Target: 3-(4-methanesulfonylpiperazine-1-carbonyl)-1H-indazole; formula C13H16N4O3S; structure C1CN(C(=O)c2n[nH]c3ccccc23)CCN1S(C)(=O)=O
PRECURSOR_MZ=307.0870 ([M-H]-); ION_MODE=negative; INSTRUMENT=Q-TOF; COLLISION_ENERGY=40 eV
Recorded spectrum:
78.9727 | 15% (HNO2S-) / 93.9963 | 66% (CH4NO2S-) / 117.0462 | 100% (C7H5N2-) / 143.0614 | 4% / 163.0546 | 22% (C5H11N2O2S-) / 186.0667 | 35% (C10H8N3O-) / 229.1094 | 11% (C12H13N4O-)
CCS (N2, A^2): 171.1
